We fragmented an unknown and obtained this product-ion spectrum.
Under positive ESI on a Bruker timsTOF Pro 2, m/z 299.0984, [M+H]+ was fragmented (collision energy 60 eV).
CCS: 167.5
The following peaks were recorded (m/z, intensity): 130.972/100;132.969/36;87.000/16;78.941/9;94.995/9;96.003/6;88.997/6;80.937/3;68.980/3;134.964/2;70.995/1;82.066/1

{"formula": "C14H19ClN2OS", "smiles": "O=C(NC1CCN(Cc2ccc(Cl)s2)CC1)C1CC1"}
